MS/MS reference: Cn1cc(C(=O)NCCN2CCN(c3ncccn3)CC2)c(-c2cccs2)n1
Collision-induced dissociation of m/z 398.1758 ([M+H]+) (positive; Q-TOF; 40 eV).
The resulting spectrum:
strong (>30%): 234.0701 191.0292 190.0443
weak (<5%): 148.0875
Ion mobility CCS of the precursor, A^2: 201.2
